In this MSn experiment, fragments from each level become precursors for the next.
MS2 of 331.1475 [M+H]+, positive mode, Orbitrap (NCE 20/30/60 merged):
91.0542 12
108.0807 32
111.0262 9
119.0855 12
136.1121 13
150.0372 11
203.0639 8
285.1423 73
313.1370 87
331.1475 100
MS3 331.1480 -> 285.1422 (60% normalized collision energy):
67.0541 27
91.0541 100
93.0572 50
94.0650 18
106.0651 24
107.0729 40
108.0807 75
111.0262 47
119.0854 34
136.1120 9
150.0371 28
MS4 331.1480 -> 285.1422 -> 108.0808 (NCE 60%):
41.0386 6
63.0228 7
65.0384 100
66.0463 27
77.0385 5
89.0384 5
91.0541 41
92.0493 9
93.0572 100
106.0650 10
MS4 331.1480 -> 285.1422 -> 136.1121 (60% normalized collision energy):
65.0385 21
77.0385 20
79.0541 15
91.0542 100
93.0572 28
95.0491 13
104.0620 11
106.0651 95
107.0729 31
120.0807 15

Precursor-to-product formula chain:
C18H23N2O2S+ -(CH2O2)-> C17H21N2S+ -(C10H11NS)-> C7H10N+
1. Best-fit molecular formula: C18H22N2O2S
2. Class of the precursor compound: Aniline and substituted anilines
3. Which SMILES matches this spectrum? CCCC1CC(C)(c2csc(Nc3ccc(C)cc3)n2)OC1=O
4. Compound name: 5-Methyl-3-propyl-5-(2-p-tolylamino-thiazol-4-yl)-dihydro-furan-2-one
